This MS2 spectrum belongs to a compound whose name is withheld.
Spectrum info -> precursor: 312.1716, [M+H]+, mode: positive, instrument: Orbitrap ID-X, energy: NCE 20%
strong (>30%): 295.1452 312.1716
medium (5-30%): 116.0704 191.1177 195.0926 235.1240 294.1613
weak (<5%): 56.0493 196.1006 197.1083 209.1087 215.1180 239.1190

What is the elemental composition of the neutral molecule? C15H22FN3O3
Candidate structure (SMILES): CC(=O)N(CC(O)CN)c1ccc(N2CCOCC2)c(F)c1
Identified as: BL6BV7F8EG
